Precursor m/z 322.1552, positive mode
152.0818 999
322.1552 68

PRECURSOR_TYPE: [M+H]+
What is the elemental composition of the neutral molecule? C19H19N3O2
Fragment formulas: 152.0818 C7H10N3O+
Groups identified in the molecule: amide, benzene ring, pyrazole
Annotation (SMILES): Cc1cc(C(=O)NCCOc2ccccc2-c2ccccc2)n[nH]1
Which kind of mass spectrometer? Orbitrap ID-X
Which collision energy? NCE 15
